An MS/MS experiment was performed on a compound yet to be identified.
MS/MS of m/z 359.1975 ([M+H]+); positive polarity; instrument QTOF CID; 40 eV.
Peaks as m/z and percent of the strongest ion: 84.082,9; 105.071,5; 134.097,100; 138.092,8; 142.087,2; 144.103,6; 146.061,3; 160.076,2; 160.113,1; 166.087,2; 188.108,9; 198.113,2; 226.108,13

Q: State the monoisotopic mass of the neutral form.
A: 358.1893
Q: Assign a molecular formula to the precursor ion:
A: C20H27N2O4+
Q: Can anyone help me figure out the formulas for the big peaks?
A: 226.108 C11H16NO4+; 188.108 C12H14NO+; 138.092 C8H12NO+; 134.097 C9H12N+; 84.082 C5H10N+
Q: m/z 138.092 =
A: C8H12NO+
Q: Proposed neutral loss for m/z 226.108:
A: C9H11N
Q: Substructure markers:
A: 84.082 = tetrahydropyridinium (piperidine type)
Q: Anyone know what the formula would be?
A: C20H26N2O4
Q: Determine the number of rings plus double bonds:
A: 9
Q: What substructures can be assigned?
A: ester, amide, lactam, methoxy, benzene ring, piperidine
Q: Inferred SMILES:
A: COC(=O)C1CCCCN1C(=O)C1CC(=O)N(c2cccc(C)c2C)C1
